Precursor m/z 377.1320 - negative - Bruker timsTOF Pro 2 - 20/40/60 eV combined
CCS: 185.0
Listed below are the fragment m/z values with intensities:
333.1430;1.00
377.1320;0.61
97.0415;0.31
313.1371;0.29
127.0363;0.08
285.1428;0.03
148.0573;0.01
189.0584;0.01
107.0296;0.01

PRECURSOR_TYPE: [M-H]-
Precursor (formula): C19H19F2N2O4-
Which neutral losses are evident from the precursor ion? CO2 (carbon dioxide) to 333.1430
Formula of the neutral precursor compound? C19H20F2N2O4
Substructure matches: carboxylic acid, alcohol, tertiary amine, benzene ring, piperidine, pyrrolidine, aryl fluoride
Resolved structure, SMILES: O=C(O)c1coc(CN2C3CCC2CC(O)(Cc2ccc(F)cc2F)C3)n1
